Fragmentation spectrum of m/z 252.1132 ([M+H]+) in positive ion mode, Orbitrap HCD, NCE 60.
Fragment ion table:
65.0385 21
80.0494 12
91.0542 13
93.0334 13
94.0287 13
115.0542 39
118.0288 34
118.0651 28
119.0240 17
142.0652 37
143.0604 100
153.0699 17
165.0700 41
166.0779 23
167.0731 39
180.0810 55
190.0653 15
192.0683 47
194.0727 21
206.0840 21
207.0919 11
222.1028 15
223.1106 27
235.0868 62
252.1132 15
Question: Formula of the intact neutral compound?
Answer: C15H13N3O
Question: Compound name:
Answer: 4-(Furan-2-yl)-6-(4-methylphenyl)pyrimidin-2-amine
Question: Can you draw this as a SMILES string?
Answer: Cc1ccc(-c2cc(-c3ccco3)nc(N)n2)cc1
